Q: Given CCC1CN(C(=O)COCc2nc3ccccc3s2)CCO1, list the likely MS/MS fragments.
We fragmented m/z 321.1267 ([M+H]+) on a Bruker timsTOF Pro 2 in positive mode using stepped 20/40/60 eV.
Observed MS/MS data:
dominant, over 30% at m/z 148.022; 206.028.
intermediate, 5 to 30% at m/z 104.050; 150.020; 321.127.
minor, up to 5% at m/z 108.003; 121.011; 178.033; 208.025.
